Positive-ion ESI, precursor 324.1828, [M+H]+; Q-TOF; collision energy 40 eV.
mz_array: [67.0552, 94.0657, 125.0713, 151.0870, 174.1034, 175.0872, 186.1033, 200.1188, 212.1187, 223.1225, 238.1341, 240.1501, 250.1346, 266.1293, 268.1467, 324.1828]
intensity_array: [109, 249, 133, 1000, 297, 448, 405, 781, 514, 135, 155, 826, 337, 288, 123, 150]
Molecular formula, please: C18H21N5O
Double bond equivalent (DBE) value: 11
Annotation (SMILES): Cc1noc(C2CCCN(c3nc4c(cc3C#N)CCCC4)C2)n1
Compound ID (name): 2-[3-(3-methyl-1,2,4-oxadiazol-5-yl)piperidin-1-yl]-5,6,7,8-tetrahydroquinoline-3-carbonitrile
